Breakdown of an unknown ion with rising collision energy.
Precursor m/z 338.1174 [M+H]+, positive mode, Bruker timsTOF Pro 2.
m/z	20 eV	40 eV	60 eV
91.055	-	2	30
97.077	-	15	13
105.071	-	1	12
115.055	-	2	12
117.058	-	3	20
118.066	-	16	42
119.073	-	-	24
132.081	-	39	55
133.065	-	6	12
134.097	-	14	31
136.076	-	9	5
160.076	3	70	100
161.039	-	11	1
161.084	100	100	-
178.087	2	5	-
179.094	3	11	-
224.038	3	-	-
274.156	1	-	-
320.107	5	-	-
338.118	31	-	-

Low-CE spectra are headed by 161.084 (C10H11NO+); high-CE spectra are headed by 160.076 (C10H10NO+).
1. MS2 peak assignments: 179.094 C10H13NO2+, 161.084 C10H11NO+, 160.076 C10H10NO+, 134.097 C9H12N+, 133.065 C9H9O+, 132.081 C9H10N+, 119.073 C8H9N+, 118.066 C8H8N+
2. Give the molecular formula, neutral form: C15H19N3O4S
3. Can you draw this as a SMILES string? Cc1cnn(C)c1S(=O)(=O)N(C)c1cccc(CCC(=O)O)c1
